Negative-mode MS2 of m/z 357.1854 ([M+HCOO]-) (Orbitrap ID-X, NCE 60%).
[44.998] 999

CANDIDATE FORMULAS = C16H28N2O2S (+0.2 ppm), C16H25F5 (-1.4 ppm), C15H30ClFO3 (+1.4 ppm), C14H30FO4P (+2.0 ppm), C11H29ClN6S (+2.9 ppm); 11 CHNOPSFCl formulas within 5 ppm
FORMULA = C16H28N2O2S
PRECURSOR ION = C17H29N2O4S-
RDBE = 4
SMILES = C(CC(=O)NC1CCCC1)SCCC(=O)NC1CCCC1
